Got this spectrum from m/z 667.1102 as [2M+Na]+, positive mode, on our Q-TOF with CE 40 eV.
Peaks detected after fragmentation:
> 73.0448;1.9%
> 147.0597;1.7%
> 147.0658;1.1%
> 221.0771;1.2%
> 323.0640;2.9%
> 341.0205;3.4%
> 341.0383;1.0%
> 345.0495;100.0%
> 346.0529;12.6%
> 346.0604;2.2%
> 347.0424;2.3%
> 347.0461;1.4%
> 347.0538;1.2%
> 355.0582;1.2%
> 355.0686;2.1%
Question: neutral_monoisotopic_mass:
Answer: 322.0599
Question: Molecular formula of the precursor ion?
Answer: C24H26F6N4NaO6S2+
Question: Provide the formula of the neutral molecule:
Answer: C12H13F3N2O3S
Question: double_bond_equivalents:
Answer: 6
Question: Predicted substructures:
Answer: lactam, sulfonamide, benzene ring, aryl fluoride
Question: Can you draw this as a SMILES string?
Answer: CC1(C)CNC(=O)C1NS(=O)(=O)c1ccc(F)c(F)c1F
